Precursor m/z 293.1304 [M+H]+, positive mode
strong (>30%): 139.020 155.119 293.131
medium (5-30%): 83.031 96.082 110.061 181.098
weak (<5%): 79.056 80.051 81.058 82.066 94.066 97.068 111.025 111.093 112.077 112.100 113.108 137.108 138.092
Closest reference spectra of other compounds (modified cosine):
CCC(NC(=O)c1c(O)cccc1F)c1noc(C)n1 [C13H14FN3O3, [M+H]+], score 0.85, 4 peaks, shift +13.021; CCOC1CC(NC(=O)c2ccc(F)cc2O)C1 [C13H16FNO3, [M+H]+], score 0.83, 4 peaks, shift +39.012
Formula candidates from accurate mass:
C10H20F4N2OS (-0.4 ppm), C7H19ClF2N6O2 (+1.8 ppm), C15H17FN2O3 (+2.7 ppm), C13H19F3N2S (+3.5 ppm), C10H17F5N2O2 (+7.2 ppm); 31 CHNOPSFCl formulas within 10 ppm
Which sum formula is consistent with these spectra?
C15H17FN2O3
Q: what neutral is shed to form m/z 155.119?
C7H3FO2
Annotation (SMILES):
Cc1noc(C)c1CCCNC(=O)c1c(O)cccc1F
Substance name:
N-[3-(3,5-dimethyl-1,2-oxazol-4-yl)propyl]-2-fluoro-6-hydroxybenzamide
MS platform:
Bruker timsTOF Pro 2
Collision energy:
20/40/60 eV combined
CCS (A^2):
159.4
